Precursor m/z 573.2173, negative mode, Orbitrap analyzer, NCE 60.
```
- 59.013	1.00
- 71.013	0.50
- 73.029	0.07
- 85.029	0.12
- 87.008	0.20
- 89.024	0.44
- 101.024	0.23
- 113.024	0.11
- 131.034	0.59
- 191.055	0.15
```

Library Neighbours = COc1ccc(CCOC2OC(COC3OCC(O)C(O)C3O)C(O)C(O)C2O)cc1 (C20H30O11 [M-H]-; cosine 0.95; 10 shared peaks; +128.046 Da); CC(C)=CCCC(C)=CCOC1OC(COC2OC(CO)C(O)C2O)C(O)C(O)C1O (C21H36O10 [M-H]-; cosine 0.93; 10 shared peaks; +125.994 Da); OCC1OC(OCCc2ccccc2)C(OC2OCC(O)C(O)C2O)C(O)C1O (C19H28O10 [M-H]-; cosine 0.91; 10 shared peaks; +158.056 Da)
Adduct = [M+HCOO]-
Candidate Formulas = C21H34FN8O3PS (-1.0 ppm), C25H36O12 (-3.0 ppm), C27H39ClFO5P (-3.2 ppm), C23H37N4O6PS (+3.7 ppm), C22H30F6N4O4 (+3.7 ppm); 193 CHNOPSFCl formulas within 5 ppm
Formula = C25H36O12
Name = Coreoside b
Smiles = OCC=CC#CC#CC=CCCC(CCO)OC1OC(CO)C(O)C(O)C1OC1OCC(O)C(O)C1O
